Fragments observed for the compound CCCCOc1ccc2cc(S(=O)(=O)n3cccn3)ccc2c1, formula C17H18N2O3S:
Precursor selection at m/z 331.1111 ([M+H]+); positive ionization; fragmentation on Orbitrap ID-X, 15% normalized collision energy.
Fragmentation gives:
147.0438(8)
159.0439(2)
191.0160(2)
199.1115(38)
215.1065(25)
217.1222(3)
227.1178(17)
263.0733(100)
